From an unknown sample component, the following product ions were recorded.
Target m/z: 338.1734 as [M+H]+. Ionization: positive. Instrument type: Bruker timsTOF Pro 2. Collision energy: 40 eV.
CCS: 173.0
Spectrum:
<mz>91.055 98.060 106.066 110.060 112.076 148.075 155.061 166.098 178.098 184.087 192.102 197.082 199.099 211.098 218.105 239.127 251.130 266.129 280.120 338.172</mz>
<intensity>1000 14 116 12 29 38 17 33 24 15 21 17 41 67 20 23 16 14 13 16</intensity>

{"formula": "C17H19N7O", "smiles": "CN1CC(CNc2ncnc3c2nnn3Cc2ccccc2)CC1=O"}
